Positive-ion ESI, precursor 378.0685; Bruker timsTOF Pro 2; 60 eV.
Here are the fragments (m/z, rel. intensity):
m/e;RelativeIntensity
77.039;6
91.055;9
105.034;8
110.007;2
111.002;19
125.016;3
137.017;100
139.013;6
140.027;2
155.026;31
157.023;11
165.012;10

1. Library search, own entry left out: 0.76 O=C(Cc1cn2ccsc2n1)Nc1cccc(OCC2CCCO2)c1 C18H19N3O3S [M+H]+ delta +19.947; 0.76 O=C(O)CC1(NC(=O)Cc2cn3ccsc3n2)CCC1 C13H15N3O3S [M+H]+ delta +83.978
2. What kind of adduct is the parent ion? [M+H]+
3. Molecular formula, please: C17H16ClN3O3S
4. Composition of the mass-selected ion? C17H17ClN3O3S+
5. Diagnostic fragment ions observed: 91.055 = benzyl/tropylium; 77.039 = phenyl
6. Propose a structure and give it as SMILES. COC(=O)CC(NC(=O)Cc1cn2ccsc2n1)c1ccccc1Cl
